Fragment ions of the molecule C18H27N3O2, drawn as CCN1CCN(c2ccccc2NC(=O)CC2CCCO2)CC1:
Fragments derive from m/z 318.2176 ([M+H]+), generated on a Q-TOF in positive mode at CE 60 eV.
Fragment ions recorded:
71.0492 (100) / 107.0604 (28) / 119.0606 (30) / 133.0764 (27) / 135.0924 (25) / 157.0762 (59) / 158.0838 (51) / 186.0792 (34)
